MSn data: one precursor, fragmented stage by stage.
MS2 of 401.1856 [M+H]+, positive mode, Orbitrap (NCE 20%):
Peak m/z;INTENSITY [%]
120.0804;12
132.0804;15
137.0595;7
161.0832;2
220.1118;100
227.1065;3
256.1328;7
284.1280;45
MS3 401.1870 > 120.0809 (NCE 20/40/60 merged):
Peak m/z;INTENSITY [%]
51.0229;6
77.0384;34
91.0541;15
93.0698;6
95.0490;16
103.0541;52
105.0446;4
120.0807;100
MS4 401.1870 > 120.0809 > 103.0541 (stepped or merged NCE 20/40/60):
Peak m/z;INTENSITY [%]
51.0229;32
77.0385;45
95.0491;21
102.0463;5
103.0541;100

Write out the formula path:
C25H25N2O3+ -(C17H15NO3)-> C8H10N+ -(H3N)-> C8H7+
Give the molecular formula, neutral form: C25H24N2O3. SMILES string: COc1ccc(OCC(=O)NCC(c2ccccc2)c2c[nH]c3ccccc23)cc1.
